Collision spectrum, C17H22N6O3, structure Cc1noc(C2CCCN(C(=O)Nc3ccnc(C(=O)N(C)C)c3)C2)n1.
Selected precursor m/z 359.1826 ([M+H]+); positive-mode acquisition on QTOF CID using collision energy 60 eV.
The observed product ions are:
119.0248 [100] 91.0296 [6] 147.0196 [6] 137.0354 [5] 139.0874 [3]
